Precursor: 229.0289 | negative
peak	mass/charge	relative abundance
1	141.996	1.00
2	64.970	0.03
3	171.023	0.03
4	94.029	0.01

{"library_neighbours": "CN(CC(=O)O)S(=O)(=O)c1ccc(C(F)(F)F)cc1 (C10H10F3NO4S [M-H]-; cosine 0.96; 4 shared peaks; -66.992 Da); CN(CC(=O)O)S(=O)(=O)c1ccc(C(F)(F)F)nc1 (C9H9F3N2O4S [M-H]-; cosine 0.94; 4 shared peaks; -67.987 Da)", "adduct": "[M-H]-", "neutral_mass": "230.0361", "formula": "C8H10N2O4S", "fragments": "141.996 C5H4NO2S-, 64.970 HO2S-", "smiles": "OC(=O)CN(C)S(=O)(=O)c1cccnc1", "instrument": "Orbitrap ID-X", "collision_energy": "NCE 30"}
